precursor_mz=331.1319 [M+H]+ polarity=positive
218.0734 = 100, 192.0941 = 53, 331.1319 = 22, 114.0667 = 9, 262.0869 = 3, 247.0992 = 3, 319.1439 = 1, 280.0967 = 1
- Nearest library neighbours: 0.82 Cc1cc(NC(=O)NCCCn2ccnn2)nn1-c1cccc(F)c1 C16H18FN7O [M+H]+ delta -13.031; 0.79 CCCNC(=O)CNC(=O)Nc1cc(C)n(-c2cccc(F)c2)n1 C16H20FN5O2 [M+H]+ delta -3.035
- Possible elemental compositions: C15H15FN6O2 (+1.7 ppm), C16H23ClO5 (+3.7 ppm), C13H25F2O3PS (+4.9 ppm), C16H24FO2PS (+8.4 ppm), C17H18N2O5 (+9.2 ppm); 64 CHNOPSFCl formulas within 10 ppm
- Which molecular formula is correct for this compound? C15H15FN6O2
- Name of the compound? 3-[1-(3-fluorophenyl)-5-methyl-1H-pyrazol-3-yl]-1-[(5-methyl-1,2,4-oxadiazol-3-yl)methyl]urea
- Structure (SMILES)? Cc1nc(CNC(=O)Nc2cc(C)n(-c3cccc(F)c3)n2)no1
- MS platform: Bruker timsTOF Pro 2
- Which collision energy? 20 eV
- CCS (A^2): 180.0
